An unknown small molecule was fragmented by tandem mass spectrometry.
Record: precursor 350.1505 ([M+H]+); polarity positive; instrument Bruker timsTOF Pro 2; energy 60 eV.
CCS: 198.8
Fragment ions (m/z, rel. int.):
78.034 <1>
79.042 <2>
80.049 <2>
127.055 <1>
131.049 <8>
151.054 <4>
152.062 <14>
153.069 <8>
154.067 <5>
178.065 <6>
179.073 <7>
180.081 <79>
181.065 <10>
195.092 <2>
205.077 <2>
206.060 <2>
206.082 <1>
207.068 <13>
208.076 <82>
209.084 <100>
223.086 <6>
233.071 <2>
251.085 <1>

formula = C20H19N3O3
smiles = O=C(NCC1CC1)C(=O)NC(c1cccnc1)c1cc2ccccc2o1
name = N'-[(1-benzofuran-2-yl)(pyridin-3-yl)methyl]-N-(cyclopropylmethyl)ethanediamide
